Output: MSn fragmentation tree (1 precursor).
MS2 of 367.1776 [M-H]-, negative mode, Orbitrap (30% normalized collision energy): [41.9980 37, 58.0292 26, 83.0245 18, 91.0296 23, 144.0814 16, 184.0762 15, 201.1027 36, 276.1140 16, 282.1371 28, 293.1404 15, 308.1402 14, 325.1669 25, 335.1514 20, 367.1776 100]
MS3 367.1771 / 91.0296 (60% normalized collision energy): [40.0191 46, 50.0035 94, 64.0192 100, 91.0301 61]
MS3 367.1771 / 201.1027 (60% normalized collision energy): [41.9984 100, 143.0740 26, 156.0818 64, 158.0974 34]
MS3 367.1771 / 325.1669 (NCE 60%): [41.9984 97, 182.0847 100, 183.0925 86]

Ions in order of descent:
C20H23N4O3-, minus C15H20N2O3 gives C5H3N2-
C20H23N4O3-, minus C8H10N2O2 gives C12H13N2O-
C20H23N4O3-, minus C2H2O gives C18H21N4O2-
Question: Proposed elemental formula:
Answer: C20H24N4O3
Question: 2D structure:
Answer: CCc1cccc2c(CC(=O)N3CC(OC)CC3c3nnc(C)o3)c[nH]c12
